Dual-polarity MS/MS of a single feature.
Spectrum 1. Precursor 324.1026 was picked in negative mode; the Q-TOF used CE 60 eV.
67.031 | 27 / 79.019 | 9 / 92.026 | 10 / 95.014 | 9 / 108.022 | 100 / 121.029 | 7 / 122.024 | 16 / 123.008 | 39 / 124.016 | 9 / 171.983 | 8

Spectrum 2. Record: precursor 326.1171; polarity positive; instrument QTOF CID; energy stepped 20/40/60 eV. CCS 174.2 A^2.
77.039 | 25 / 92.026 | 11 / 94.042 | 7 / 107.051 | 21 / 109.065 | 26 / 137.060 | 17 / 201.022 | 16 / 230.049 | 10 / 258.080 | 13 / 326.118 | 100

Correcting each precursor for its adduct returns 325.1099 from 324.1026 as [M-H]-; 325.1098 from 326.1171 as [M+H]+.
- What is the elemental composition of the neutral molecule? C14H19N3O4S
- Major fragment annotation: from the [M+H]+ precursor, 258.080 C11H16NO4S+; 201.022 C8H9O4S+; 137.060 C8H9O2+; 109.065 C7H9O+; 77.039 C6H5+
- Give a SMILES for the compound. COc1ccc(OC)c(S(=O)(=O)NCCCn2ccnc2)c1
- Name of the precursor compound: N-[3-(1H-imidazol-1-yl)propyl]-2,5-dimethoxybenzene-1-sulfonamide
